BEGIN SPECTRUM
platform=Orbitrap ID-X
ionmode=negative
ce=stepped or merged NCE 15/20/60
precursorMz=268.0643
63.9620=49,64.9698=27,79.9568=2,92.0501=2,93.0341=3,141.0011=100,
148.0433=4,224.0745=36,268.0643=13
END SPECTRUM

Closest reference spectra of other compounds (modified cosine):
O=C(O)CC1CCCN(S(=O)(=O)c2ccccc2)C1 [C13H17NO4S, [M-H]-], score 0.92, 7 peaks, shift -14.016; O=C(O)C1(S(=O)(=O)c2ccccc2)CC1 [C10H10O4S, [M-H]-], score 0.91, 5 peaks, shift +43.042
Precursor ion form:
[M-H]-
Elemental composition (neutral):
C12H15NO4S
Key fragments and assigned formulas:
224.0745 C11H14NO2S-; 148.0433 C5H10NO2S-; 141.0011 C6H5O2S-; 93.0341 C6H5O-; 64.9698 HO2S-; 63.9620 O2S-
Losses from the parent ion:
CO2 (carbon dioxide) to 224.0745
Which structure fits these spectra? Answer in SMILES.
O=C(O)c1ccccc1S(=O)(=O)N1CCCCC1
